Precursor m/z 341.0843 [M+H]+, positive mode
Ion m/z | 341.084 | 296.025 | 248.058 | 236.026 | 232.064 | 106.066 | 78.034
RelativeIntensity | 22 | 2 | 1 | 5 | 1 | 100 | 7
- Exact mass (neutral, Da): 340.0761
- Candidate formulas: C14H17ClN4O2S (+2.8 ppm), C15H16O9 (-7.1 ppm), C15H18ClN2O3P (+7.8 ppm), C11H13ClN8O3 (-8.5 ppm); 106 CHNOPSFCl formulas within 10 ppm
- Which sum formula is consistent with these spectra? C14H17ClN4O2S
- Identify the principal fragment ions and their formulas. 236.026 C7H11ClN3O2S+, 106.066 C7H8N+, 78.034 C5H4N+
- In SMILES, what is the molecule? CCNc1ncc(S(=O)(=O)NCCc2ccccn2)cc1Cl
- Molecule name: 5-chloro-6-(ethylamino)-N-[2-(pyridin-2-yl)ethyl]pyridine-3-sulfonamide
- MS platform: Bruker timsTOF Pro 2
- Collision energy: 20/40/60 eV combined
